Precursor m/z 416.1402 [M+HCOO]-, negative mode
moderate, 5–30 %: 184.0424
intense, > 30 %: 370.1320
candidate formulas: C18H27ClNO3P (+0.8 ppm), C18H21N5O2S (+1.1 ppm), C14H26FNO7S (+1.6 ppm), C15H22FN5O3S (-2.0 ppm), C16H26N3O3PS (-3.4 ppm); 36 CHNOPSFCl formulas within 5 ppm
formula: C18H21N5O2S
groups: sulfonamide, benzene ring
smiles: Cc1ccc(C)c(S(=O)(=O)NCCNc2ccc(-n3cccc3)nn2)c1
instrument: Orbitrap ID-X
collision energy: 20% (normalized)
